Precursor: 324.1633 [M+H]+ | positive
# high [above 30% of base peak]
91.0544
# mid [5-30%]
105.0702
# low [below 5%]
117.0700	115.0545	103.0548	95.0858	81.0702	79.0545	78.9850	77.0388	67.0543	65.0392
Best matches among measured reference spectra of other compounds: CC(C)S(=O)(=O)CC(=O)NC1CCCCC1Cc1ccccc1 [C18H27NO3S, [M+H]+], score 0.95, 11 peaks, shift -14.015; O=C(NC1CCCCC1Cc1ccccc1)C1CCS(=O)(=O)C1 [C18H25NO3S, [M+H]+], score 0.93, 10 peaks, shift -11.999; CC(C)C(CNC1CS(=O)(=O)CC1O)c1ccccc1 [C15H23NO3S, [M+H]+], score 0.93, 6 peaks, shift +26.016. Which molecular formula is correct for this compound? C17H25NO3S. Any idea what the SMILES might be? CC(C(=O)NC1CCCCC1Cc1ccccc1)S(C)(=O)=O. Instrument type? Bruker timsTOF Pro 2. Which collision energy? 60 eV. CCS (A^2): 171.1.
